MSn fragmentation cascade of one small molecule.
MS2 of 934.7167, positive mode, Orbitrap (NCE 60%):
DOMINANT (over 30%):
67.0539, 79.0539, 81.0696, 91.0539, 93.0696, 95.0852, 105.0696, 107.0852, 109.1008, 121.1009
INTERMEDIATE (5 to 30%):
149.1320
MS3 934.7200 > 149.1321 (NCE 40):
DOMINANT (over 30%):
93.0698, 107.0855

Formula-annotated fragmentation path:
C51H100NO13+ -(C40H83NO13)-> C11H17+
adduct: [M+NH4]+
formula: C51H96O13
smiles: CC(C)=CCCC(C)(O)CCCC(C)(O)CCCC(C)(O)CCCC(C)(O)CCCC(C)(O)CCCC(C)(O)C(O)CCC(C)=CCCC(C)=CCOC1OC(CO)C(O)C(O)C1O
